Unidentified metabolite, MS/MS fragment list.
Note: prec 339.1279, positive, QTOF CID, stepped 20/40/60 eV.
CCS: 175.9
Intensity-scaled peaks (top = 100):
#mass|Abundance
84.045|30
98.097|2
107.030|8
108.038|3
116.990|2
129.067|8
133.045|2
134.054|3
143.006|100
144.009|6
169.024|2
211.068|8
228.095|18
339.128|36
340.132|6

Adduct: [M+H]+
Neutral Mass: 338.1197
Precursor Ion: C17H21ClFN2O2+
Fragments: 228.095 C12H16ClFN+, 143.006 C7H5ClF+, 84.045 C4H6NO+
Formula: C17H20ClFN2O2
Rdbe: 8
Groups: amide, lactam, benzene ring, aryl fluoride, aryl chloride
Smiles: O=C1CCC(C(=O)NCC2(c3ccc(F)cc3Cl)CCCC2)N1
Name: (2R)-N-{[1-(2-chloro-4-fluorophenyl)cyclopentyl]methyl}-5-oxopyrrolidine-2-carboxamide
